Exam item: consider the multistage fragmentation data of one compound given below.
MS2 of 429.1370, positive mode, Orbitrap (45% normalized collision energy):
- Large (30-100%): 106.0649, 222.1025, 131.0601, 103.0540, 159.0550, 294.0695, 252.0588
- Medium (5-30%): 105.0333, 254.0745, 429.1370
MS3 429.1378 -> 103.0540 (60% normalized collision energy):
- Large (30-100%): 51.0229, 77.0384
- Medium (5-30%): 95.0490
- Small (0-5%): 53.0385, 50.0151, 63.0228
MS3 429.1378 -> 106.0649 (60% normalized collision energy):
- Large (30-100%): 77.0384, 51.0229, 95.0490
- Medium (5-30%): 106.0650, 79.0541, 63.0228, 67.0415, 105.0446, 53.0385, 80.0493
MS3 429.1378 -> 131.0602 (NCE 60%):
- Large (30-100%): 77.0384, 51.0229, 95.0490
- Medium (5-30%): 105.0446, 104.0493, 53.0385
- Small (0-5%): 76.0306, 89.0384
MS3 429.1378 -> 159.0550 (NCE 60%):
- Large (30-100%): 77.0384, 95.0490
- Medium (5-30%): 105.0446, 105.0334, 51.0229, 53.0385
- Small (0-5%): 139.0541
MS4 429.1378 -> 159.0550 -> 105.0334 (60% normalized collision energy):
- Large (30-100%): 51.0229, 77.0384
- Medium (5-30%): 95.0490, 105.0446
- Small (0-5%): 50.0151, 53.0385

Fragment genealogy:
C24H21N4O2S+ -(C16H14N4O2S)-> C8H7+
C24H21N4O2S+ -(C17H13N3O2S)-> C7H8N+
Adduct: [M+H]+
Formula: C24H20N4O2S
Smiles: CC(=O)Nc1ccc(C(=O)CSc2nnc(-c3ccccc3)n2-c2ccccc2)cc1
Name: N-(4-{[(4,5-diphenyl-4H-1,2,4-triazol-3-yl)sulfanyl]acetyl}phenyl)acetamide
